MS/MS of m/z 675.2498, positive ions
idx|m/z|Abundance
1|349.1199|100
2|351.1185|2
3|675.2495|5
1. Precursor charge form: [2M+Na]+
2. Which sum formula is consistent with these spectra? C15H22N2O4S
3. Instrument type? Bruker timsTOF Pro 2
4. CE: 20 eV
5. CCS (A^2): 236.1
